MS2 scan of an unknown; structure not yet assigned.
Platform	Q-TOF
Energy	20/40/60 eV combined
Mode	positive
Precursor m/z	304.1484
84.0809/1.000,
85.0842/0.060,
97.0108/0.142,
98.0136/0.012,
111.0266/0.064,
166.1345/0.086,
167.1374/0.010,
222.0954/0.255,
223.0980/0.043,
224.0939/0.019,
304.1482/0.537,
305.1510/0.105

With [M+H]+ as the ion type, we get M = 304.1484 - 1.0073 = 303.1411.
formula_candidates=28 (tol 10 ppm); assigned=C16H21N3OS; error=+1.9 ppm; rdbe=8
The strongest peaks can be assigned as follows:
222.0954 C12H16NOS+, loss of C4H6N2
166.1345 C9H16N3+, loss of C7H6OS
111.0266 C6H7S+, loss of C10H15N3O
97.0108 C5H5S+, loss of C11H17N3O
84.0809 C5H10N+, loss of C11H12N2OS; tetrahydropyridinium (piperidine type)
Fragment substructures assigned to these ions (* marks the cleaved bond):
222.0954 *C1CCCN(C(=O)CCc2ccsc2)C1
166.1345 *N1CCCC(n2cc(C)cn2)C1
111.0266 *CCc1ccsc1
97.0108 *Cc1ccsc1
Matched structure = 1-[3-(4-methyl-1H-pyrazol-1-yl)piperidin-1-yl]-3-(thiophen-3-yl)propan-1-one, C16H21N3OS, Cc1cnn(C2CCCN(C(=O)CCc3ccsc3)C2)c1
